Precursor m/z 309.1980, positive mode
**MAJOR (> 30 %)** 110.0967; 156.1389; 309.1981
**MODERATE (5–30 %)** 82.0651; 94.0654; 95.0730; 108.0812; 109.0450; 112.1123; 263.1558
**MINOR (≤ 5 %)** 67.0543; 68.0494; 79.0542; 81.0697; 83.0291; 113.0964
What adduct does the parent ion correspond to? [M+H]+. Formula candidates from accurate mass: C18H29O2P (+0.7 ppm), C17H25FN2O2 (+2.3 ppm), C16H30ClFO2 (-3.6 ppm), C12H28N4O3S (+8.2 ppm), C14H29FN2O2S (-8.6 ppm); 15 CHNOPSFCl formulas within 10 ppm. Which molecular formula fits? C17H25FN2O2. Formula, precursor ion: C17H26FN2O2+. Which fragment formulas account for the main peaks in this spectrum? 263.1558 C15H20FN2O+; 156.1389 C9H18NO+; 112.1123 C7H14N+; 110.0967 C7H12N+; 109.0450 C7H6F+; 95.0730 C6H9N+; 94.0654 C6H8N+; 82.0651 C5H8N+. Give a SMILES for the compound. CCOCC1CCN(CC(=O)NCc2ccc(F)cc2)CC1. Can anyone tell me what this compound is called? 2-[4-(ethoxymethyl)piperidin-1-yl]-N-[(4-fluorophenyl)methyl]acetamide. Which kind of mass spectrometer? Bruker timsTOF Pro 2. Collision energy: stepped 20/40/60 eV. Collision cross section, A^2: 179.4.
